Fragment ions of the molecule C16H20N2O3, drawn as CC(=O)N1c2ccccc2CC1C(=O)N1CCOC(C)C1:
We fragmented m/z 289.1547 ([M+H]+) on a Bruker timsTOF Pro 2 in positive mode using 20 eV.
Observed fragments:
118.0654/84 = C8H8N+
160.0760/100 = C10H10NO+
188.0720/46 = C11H10NO2+
189.0816/3 = C11H11NO2+
247.1403/3
